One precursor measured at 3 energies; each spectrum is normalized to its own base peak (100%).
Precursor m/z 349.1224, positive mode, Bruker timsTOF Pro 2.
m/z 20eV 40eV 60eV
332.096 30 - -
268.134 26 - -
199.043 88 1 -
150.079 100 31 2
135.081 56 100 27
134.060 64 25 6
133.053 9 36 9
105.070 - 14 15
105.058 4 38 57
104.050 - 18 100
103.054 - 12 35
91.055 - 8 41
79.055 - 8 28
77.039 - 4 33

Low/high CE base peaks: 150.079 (C8H10N2O+) / 104.050 (C7H6N+).
Adduct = [M+H]+
Formula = C17H20N2O4S
Smiles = COc1cc(C)c(S(=O)(=O)N(C)c2ccccc2C(N)=O)c(C)c1
